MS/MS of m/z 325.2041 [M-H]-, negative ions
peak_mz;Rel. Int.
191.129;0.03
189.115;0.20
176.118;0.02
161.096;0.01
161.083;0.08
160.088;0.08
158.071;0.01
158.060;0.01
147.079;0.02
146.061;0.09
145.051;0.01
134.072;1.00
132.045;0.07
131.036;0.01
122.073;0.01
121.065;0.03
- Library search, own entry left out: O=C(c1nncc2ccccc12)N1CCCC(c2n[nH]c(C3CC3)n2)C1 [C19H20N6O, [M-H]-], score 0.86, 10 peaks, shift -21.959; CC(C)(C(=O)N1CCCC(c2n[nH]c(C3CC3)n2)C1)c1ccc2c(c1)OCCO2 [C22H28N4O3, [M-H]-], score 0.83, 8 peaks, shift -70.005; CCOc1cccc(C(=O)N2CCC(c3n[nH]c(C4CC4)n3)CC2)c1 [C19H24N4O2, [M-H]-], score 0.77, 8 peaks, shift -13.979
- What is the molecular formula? C19H26N4O
- Functional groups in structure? methoxy; tertiary amine; benzene ring; piperidine
- Identify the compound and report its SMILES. COc1cc(CN2CCCC(c3n[nH]c(C4CC4)n3)C2)ccc1C
- Instrument: Bruker timsTOF Pro 2
- Collision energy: 60 eV
- CCS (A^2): 184.9
